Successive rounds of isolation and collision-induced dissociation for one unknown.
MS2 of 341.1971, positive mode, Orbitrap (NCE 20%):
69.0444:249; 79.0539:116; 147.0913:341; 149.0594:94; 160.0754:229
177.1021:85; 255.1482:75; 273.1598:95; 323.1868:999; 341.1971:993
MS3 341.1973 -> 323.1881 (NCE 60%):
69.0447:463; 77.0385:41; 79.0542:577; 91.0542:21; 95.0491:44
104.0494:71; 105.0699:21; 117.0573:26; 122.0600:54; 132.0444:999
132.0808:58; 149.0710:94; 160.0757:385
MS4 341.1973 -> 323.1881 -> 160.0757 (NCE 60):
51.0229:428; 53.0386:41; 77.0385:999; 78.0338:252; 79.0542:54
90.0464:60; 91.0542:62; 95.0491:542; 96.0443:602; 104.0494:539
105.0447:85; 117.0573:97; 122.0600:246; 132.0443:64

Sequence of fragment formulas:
C19H25N4O2+ -(H2O)-> C19H23N4O+ -(C9H13N3)-> C10H10NO+
adduct: [M+H]+
formula: C19H24N4O2
smiles: C1(Cn2cccn2)CC(O)C(NC(=O)c2ccc(C3CCC3)nc2)C1
